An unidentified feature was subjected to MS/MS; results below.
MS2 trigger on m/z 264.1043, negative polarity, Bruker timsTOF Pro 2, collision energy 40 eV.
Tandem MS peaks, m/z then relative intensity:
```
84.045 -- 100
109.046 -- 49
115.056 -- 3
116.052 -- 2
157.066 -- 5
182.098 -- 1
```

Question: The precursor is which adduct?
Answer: [M-H]-
Question: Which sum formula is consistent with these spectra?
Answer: C14H16FNO3
Question: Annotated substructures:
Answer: carboxylic acid, amide, benzene ring, aryl fluoride
Question: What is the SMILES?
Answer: CC(Cc1ccccc1F)NC(=O)C1(C(=O)O)CC1
